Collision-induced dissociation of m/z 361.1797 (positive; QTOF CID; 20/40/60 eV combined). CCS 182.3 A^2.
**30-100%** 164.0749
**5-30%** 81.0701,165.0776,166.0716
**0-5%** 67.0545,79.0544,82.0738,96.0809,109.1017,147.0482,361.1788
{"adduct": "[M+H]+", "formula": "C16H28N2O5S", "smiles": "C(=O)(NCC1CCCCS1(=O)=O)NC(C)C1CC(C(=O)O)C1(C)C"}
